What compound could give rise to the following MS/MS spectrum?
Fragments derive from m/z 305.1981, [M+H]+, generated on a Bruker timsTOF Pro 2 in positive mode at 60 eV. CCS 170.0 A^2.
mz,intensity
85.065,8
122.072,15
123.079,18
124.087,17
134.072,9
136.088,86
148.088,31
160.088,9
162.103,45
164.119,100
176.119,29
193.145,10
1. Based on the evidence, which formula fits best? C16H24N4O2
2. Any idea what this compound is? 2-cyclopropyl-2-methoxy-1-(3-{5H,6H,7H-pyrrolo[2,1-c][1,2,4]triazol-3-yl}piperidin-1-yl)ethan-1-one
3. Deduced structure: COC(C(=O)N1CCCC(c2nnc3n2CCC3)C1)C1CC1
